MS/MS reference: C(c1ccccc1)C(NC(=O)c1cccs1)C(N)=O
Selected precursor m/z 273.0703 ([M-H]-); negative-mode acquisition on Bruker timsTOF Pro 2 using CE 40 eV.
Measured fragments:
strong (>30%): 98.0127 [C3H2N2O2-] 82.9963 [C4H3S-]
medium (5-30%): 182.0149 [C7H6N2O2S-]
weak (<5%): 116.0507 [C8H6N-]
